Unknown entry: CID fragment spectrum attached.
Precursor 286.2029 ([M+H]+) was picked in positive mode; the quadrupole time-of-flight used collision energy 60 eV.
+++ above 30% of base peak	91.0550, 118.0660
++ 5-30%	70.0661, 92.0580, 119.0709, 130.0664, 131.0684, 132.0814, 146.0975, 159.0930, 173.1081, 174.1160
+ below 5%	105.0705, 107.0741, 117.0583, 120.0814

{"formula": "C16H23N5", "smiles": "Cc1cccc(N2CCN(Cc3nnc(C)n3C)CC2)c1"}
